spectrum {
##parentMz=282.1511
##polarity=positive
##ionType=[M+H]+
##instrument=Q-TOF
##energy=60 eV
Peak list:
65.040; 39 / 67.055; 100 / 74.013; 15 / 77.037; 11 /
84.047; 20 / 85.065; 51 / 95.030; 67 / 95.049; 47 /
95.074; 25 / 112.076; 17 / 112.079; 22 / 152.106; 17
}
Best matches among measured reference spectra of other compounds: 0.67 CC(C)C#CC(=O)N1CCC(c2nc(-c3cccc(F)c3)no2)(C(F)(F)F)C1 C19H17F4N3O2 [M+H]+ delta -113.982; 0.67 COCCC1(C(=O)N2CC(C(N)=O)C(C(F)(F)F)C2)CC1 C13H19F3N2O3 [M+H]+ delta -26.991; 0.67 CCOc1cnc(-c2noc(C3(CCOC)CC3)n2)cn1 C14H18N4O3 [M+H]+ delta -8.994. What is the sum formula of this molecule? C15H20FNO3. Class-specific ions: 77.037 = phenyl. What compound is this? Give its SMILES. CC(CNC(=O)C1CCOCC1)Oc1ccc(F)cc1.
